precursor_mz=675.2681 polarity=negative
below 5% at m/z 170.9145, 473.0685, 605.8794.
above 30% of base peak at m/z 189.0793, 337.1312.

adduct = [2M-H]-
formula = C18H18N4O3
smiles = Cc1cc(C)n2ncc(C(=O)NCC(C(=O)O)c3ccccc3)c2n1
instrument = Bruker timsTOF Pro 2
collision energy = 20 eV
ccs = 252.1
